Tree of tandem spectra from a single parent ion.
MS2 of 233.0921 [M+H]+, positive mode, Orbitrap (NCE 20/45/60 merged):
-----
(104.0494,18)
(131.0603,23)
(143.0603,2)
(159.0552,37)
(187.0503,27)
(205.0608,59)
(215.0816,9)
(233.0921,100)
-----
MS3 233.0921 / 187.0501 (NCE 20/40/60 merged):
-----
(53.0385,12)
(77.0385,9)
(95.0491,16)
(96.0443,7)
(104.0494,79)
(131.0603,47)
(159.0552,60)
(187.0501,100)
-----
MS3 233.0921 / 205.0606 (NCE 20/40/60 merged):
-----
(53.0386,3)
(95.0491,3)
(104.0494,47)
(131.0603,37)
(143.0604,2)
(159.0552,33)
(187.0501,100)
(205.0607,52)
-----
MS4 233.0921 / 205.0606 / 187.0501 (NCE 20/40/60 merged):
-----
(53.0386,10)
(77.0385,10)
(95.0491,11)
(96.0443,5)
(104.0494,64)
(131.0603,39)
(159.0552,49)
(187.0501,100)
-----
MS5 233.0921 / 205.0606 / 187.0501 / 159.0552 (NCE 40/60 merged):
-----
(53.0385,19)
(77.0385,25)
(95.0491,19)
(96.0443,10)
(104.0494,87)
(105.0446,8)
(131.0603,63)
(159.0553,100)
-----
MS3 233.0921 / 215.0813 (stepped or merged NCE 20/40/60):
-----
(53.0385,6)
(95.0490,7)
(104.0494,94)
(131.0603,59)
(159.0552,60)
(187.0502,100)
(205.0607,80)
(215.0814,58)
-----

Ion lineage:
C12H13N2O3+, minus C2H6O gives C10H7N2O2+
C12H13N2O3+, minus C2H4 gives C10H9N2O3+, minus H2O gives C10H7N2O2+, minus CO gives C9H7N2O+
C12H13N2O3+, minus H2O gives C12H11N2O2+
Predicted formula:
C12H12N2O3
What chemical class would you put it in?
Organoheterocyclic compounds > Diazanaphthalenes > Naphthyridines
NPClassifier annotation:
Alkaloids > Nicotinic acid alkaloids > Pyridine alkaloids
What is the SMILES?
CCn1cc(C(=O)O)c(=O)c2ccc(C)nc21
Proposed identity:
nalidixic acid
